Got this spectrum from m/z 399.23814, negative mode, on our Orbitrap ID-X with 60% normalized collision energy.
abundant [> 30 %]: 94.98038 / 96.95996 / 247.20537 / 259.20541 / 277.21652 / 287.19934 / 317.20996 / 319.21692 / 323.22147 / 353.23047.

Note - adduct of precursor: [M+HCOO]-
Composition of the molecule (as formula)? C20H34O5
How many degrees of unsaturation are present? 4
What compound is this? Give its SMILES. CC1(CCC(CO)CCO)C(C)CCC2(CO)C(C(=O)O)=CCCC21
